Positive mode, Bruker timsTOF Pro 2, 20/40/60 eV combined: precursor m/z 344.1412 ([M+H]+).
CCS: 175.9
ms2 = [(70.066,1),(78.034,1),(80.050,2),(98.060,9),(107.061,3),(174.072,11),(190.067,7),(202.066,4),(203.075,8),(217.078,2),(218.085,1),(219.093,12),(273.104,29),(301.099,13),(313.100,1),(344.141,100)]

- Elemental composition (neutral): C18H18FN3O3
- Enter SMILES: CN1CC(C(=O)NCc2ccnc(Oc3ccc(F)cc3)c2)CC1=O
